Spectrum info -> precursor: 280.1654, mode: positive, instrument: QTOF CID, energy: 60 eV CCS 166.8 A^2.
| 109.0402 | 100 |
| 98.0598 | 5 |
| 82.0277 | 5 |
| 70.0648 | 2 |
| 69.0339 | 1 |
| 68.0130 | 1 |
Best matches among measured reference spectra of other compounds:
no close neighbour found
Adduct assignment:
[M+H]+
Calculate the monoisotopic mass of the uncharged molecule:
279.1583
What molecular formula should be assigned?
C14H21N3O3
Can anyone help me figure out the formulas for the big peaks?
109.0402 C5H5N2O+; 98.0598 C5H8NO+; 82.0277 C4H4NO+
Diagnostic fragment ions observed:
70.0648 = pyrrolinium (proline/pyrrolidine immonium)
Give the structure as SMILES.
Cc1c(C(=O)N2CCC(C(=O)O)C2)cnn1C(C)(C)C
